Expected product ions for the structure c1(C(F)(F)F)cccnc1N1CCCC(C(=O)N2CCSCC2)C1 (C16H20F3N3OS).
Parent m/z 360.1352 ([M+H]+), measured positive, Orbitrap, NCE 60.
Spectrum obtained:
Big peaks (>30%) | 175.0479 [C7H6F3N2+], 201.0634 [C9H8F3N2+], 229.0949 [C11H12F3N2+], 237.0835 [C12H11F2N2O+]
Mid-size peaks (5-30%) | 67.0542 [C5H7+], 144.0255, 164.0318, 257.0897 [C12H12F3N2O+]
